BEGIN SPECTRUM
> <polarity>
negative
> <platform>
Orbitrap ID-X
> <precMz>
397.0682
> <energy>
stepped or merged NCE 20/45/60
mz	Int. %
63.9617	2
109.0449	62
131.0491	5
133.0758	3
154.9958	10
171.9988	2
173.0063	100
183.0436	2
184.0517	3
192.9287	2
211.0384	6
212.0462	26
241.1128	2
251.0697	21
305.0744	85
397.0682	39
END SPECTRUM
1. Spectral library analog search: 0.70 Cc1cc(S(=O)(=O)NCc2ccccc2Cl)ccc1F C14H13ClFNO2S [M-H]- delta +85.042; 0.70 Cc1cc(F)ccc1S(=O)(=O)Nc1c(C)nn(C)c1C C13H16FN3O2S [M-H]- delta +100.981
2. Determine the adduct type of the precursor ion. [M-H]-
3. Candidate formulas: C19H20ClFO4S (0.0 ppm), C14H11N10O3P (+0.4 ppm), C17H19FN2O4S2 (-3.9 ppm), C9H21ClF2N6O3S2 (-4.6 ppm); 111 CHNOPSFCl formulas within 5 ppm
4. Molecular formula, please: C17H19FN2O4S2
5. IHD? 9
6. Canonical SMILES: Cc1ccc(N2CCCS2(=O)=O)cc1NS(=O)(=O)c1ccc(F)cc1C
